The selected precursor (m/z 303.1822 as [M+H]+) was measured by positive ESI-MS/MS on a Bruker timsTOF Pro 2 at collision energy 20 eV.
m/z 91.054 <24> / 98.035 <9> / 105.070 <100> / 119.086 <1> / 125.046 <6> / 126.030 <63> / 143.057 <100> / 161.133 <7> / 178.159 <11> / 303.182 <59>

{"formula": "C16H22N4O2", "fragments": "143.057 C4H7N4O2+; 126.030 C4H4N3O2+; 105.070 C8H9+", "diagnostic_ions": "91.054 = benzyl/tropylium", "smiles": "CC(C)(C)C(Cc1ccccc1)NC(=O)Cn1cn[nH]c1=O"}
